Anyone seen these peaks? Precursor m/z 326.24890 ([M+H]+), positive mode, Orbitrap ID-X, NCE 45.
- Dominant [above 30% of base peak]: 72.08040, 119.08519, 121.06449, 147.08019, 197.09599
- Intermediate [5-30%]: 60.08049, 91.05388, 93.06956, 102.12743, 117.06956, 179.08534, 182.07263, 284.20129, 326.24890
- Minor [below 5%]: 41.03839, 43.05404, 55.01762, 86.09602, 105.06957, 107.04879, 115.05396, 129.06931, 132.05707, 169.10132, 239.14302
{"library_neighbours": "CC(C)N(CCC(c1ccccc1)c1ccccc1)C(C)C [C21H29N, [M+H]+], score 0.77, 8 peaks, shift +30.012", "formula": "C22H31NO", "precursor_ion": "C22H32NO+", "fragments": "197.09599 C14H13O+, 147.08019 C10H11O+, 121.06449 C8H9O+, 119.08519 C9H11+, 72.08040 C4H10N+", "rdbe": "8", "class": "Diphenylmethanes", "smiles": "Cc1ccc(O)c(C(CCN(C(C)C)C(C)C)c2ccccc2)c1", "name": "tolterodine"}
